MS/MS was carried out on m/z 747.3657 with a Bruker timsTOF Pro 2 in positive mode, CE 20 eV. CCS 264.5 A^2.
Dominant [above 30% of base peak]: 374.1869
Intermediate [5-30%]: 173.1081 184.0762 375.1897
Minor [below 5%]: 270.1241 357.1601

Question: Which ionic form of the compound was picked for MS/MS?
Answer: [2M+H]+
Question: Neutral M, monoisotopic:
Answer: 373.1790
Question: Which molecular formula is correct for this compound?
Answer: C23H23N3O2
Question: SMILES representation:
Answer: Cn1c(C(=O)N2CCNC(=O)CC2c2ccccc2)ccc1-c1ccccc1
